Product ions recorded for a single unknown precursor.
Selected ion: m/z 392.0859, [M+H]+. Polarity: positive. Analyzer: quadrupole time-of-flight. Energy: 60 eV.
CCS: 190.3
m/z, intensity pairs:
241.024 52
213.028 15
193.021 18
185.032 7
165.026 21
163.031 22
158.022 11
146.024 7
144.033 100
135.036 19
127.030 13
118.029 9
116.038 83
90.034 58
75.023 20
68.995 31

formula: C18H12F3N3O4
smiles: O=C(Nc1cccc2c1OCCO2)c1ccc(-c2noc(C(F)(F)F)n2)cc1
